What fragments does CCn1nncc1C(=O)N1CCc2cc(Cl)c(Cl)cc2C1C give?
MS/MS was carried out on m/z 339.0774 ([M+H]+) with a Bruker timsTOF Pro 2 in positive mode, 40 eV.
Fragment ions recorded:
mz <- c(70.029, 129.070, 153.071, 162.023, 164.039, 178.045, 179.049, 188.038, 196.992, 199.006, 200.005, 203.050, 212.004, 214.019, 238.019, 254.014)
intensity <- c(248, 458, 274, 530, 685, 115, 165, 306, 280, 456, 167, 298, 258, 999, 302, 139)
annotation <- c("C3H4NO+", "C10H9+", NA, "C10H7Cl+", "C10H9Cl+", NA, NA, NA, "C10H7Cl2+", NA, "C9H8Cl2N+", NA, "C10H8Cl2N+", "C10H10Cl2N+", NA, NA)
